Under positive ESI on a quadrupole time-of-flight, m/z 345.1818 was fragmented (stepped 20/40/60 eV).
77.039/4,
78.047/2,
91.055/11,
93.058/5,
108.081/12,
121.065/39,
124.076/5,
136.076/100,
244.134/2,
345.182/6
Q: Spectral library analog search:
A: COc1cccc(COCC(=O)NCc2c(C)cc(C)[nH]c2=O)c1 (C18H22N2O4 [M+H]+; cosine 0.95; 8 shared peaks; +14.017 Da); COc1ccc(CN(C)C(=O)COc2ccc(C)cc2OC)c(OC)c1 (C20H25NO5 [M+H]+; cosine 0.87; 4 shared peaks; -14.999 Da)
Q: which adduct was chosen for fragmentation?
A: [M+H]+
Q: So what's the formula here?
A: C19H24N2O4
Q: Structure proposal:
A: O=c1[nH]c(C)cc(C)c1CNC(=O)C(C)OCc1cccc(OC)c1
